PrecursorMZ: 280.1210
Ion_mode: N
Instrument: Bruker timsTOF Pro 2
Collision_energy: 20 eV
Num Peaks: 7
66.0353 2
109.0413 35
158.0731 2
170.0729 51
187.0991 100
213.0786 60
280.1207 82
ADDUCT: [M-H]-
FORMULA: C15H15N5O
SMILES: c1ccccc1-c1n[nH]c(CCNC(=O)c2ccc[nH]2)n1
